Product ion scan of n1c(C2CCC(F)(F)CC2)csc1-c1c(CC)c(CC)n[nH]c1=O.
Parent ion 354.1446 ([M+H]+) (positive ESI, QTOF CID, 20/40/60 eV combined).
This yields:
<peaks>
162.038/102
178.098/78
234.075/38
236.086/31
248.086/26 C12H14N3OS+
262.102/424 C13H16N3OS+
314.133/68 C17H20N3OS+
334.139/999 C17H21FN3OS+
354.146/752 C17H22F2N3OS+
</peaks>
